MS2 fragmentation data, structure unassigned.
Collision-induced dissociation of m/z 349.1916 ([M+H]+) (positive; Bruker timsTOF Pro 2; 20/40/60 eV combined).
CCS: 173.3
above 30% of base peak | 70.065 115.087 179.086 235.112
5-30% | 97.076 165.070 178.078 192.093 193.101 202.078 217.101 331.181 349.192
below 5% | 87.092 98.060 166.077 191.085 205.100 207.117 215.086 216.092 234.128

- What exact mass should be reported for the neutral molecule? 348.1838
- Formula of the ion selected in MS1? C22H25N2O2+
- Calculated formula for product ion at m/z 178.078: C14H10+
- Write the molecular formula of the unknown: C22H24N2O2
- Ring/double-bond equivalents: 12
- Which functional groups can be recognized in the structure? amide, lactam, benzene ring
- Give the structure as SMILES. O=C(CCCc1ccc2c(c1)-c1ccccc1C2)NC1CCCNC1=O
- Identity: 4-(9H-fluoren-3-yl)-N-(2-oxopiperidin-3-yl)butanamide
